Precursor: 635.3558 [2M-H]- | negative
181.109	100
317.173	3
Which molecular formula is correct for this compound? C15H22N6O2. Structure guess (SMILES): Cc1cc(C)n(CC(=O)N(C)CC2OCCC2c2ncn[nH]2)n1. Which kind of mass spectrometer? Bruker timsTOF Pro 2. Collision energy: 60 eV.
